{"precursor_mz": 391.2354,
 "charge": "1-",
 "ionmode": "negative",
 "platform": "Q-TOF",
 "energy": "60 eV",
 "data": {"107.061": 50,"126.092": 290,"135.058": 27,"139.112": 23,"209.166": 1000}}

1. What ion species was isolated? [M+HCOO]-
2. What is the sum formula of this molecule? C19H30N4O2
3. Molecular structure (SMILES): Cc1n[nH]c(C)c1CC(=O)N1CCC(NC(=O)C2CCCCC2)CC1
